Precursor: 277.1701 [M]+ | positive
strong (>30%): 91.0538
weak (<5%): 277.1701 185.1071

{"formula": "C19H21N2+", "class": "Azoles", "smiles": "Cc1c(C)[n+](Cc2ccccc2)cn1Cc1ccccc1", "instrument": "Orbitrap ID-X", "collision_energy": "NCE 45%"}
